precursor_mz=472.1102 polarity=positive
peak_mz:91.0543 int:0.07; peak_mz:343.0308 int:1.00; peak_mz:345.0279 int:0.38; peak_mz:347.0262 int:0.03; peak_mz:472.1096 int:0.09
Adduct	[M+H]+
Formula	C23H22ClN3O4S
Fragments	343.0308 C17H12ClN2O2S+, 91.0543 C7H7+
Smiles	O=C(O)C1CCN(C(=O)CSc2nc3cc(Cl)ccc3c(=O)n2Cc2ccccc2)CC1
Name	1-{2-[(3-benzyl-7-chloro-4-oxo-3,4-dihydroquinazolin-2-yl)sulfanyl]acetyl}piperidine-4-carboxylic acid
Instrument	Bruker timsTOF Pro 2
Collision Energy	20 eV
Ccs	211.5
